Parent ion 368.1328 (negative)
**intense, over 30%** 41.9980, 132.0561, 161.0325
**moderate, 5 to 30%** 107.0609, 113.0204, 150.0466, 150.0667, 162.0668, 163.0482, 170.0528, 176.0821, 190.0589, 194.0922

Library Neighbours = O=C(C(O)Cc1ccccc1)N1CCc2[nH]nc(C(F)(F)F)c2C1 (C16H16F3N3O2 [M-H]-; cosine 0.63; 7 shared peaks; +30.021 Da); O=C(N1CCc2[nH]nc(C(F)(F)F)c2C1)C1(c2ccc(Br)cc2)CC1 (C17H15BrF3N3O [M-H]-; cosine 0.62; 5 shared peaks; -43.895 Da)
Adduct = [M-H]-
Formula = C16H18F3N5O2
Diagnostic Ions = 41.9980 = cyanate
Smiles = CC1Cc2c(C(=O)N3CCc4[nH]nc(C(F)(F)F)c4C3)n[nH]c2C(C)O1
Instrument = Orbitrap ID-X
Collision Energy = NCE 60%
